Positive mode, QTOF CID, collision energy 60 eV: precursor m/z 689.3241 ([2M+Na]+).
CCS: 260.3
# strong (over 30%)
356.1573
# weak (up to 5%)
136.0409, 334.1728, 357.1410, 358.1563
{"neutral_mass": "333.1689", "formula": "C17H23N3O4", "precursor_ion": "C34H46N6NaO8+", "name": "4-[1-(6-methoxypyridine-3-carbonyl)piperidine-3-carbonyl]morpholine", "smiles": "COc1ccc(C(=O)N2CCCC(C(=O)N3CCOCC3)C2)cn1"}
